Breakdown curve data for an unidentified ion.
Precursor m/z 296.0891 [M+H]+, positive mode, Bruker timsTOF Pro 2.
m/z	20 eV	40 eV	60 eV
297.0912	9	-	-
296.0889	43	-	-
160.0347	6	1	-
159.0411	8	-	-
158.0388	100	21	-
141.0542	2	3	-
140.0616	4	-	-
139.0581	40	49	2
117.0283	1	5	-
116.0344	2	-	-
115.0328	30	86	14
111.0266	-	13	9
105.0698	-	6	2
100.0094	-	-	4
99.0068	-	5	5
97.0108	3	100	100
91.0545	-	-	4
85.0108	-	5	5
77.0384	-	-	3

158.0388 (C5H8N3OS+) is most intense at low collision energy but is overtaken by 97.0108 (C5H5S+) at high collision energy.
fragments: 158.0388 C5H8N3OS+; 139.0581 C8H11S+; 115.0328 C4H7N2S+; 97.0108 C5H5S+
formula: C13H17N3OS2
smiles: CCc1nnsc1C(=O)NC(c1cccs1)C(C)C
name: 4-ethyl-N-[2-methyl-1-(thiophen-2-yl)propyl]-1,2,3-thiadiazole-5-carboxamide
